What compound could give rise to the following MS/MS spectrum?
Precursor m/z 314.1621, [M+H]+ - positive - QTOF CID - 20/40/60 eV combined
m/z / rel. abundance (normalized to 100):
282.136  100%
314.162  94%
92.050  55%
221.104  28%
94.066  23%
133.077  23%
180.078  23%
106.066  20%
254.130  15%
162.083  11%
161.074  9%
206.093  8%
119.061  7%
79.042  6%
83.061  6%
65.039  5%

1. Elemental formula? C16H19N5O2
2. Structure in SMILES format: COC(=O)c1ccc(N2CCN(Cc3cccnc3)CC2)nn1
